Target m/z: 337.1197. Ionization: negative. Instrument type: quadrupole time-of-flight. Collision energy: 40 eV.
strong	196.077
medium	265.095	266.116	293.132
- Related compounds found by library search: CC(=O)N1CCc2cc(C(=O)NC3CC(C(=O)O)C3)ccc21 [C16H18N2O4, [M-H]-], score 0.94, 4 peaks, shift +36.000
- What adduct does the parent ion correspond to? [M-H]-
- Neutral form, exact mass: 338.1267
- Which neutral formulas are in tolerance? C19H18N2O4 (+0.9 ppm), C9H19ClF4N6O (+7.3 ppm), C17H17F3N2O2 (+8.2 ppm); 72 CHNOPSFCl formulas within 10 ppm
- Composition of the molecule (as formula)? C19H18N2O4
- Functional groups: carboxylic acid; amide; benzene ring; pyridine
- Identify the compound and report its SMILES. O=C(NC1CC(C(=O)O)C1)c1cncc(-c2ccc3c(c2)CCO3)c1
- Which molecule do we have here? (1s,3s)-3-[5-(2,3-dihydro-1-benzofuran-5-yl)pyridine-3-amido]cyclobutane-1-carboxylic acid
